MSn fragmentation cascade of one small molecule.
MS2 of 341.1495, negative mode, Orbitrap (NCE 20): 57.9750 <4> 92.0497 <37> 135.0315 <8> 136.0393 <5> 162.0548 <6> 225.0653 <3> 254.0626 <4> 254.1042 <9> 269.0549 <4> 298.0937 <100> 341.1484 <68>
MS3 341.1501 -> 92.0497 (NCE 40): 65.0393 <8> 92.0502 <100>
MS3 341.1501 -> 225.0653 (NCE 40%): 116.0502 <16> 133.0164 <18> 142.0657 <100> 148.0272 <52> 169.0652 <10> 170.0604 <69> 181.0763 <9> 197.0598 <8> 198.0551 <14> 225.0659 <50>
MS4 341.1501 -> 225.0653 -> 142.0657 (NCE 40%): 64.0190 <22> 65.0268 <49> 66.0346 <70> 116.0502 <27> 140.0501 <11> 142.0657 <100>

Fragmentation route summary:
C19H21N2O4- -(C13H15NO4)-> C6H6N-
C19H21N2O4- -(C6H12O2)-> C13H9N2O2- -(C3HNO2)-> C10H8N-
- Which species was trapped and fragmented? [M-H]-
- Determine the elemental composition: C19H22N2O4
- Canonical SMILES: CCOc1cc(C=NNc2ccccc2C(=O)O)ccc1OC(C)C
- Proposed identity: 2-((2E)-2-((3-ethoxy-4-propan-2-yloxyphenyl)methylidene)hydrazinyl)benzoic acid
